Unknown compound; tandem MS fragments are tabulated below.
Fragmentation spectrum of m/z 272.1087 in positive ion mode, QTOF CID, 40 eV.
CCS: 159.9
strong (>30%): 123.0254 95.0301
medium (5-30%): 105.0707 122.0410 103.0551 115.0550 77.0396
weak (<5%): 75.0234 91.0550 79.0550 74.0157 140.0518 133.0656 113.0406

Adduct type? [M+H]+. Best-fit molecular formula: C16H14FNO2. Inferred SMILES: O=C(NC1(c2ccccc2)COC1)c1ccc(F)cc1. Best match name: 4-fluoro-N-(3-phenyloxetan-3-yl)benzamide.
